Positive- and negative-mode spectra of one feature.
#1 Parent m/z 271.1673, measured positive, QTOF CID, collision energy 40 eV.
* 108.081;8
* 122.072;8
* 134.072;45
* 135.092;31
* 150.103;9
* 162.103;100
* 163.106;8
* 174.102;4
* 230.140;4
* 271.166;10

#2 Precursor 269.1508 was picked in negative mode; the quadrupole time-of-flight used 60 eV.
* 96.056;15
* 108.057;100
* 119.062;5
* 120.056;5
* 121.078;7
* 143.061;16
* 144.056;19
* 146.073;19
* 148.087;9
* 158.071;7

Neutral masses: 270.1600 from 271.1673 as [M+H]+; 270.1581 from 269.1508 as [M-H]-.
Formula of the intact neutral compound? C14H18N6
Assign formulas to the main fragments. from the [M-H]- precursor, 146.073 C8H8N3-; 144.056 C8H6N3-; 143.061 C9H7N2-; 108.057 C5H6N3-; 96.056 C4H6N3-
Compound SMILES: Cc1nc(C2CN(c3ncnc4c3CCCC4)C2)n[nH]1
